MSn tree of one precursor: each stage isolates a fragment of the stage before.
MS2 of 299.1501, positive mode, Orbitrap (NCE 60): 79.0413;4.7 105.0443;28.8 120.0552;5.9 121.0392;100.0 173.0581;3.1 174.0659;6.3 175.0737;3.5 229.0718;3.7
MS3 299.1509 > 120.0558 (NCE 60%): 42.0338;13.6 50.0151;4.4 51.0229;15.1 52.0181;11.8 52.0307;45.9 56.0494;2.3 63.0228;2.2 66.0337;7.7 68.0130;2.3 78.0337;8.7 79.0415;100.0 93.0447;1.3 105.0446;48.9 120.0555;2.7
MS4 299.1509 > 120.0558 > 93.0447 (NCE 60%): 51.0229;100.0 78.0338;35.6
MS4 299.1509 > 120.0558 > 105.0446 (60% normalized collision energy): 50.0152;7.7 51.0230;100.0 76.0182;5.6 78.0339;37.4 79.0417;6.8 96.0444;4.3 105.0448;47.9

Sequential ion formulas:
C16H19N4O2+ -(C10H13NO2)-> C6H6N3+ -(CHN)-> C5H5N2+
C16H19N4O2+ -(C10H13NO2)-> C6H6N3+ -(HN)-> C6H5N2+
Adduct	[M+H]+
Formula	C16H18N4O2
Smiles	O=C1NCCC1(c1nc(-c2ccncc2)no1)C1CCCC1
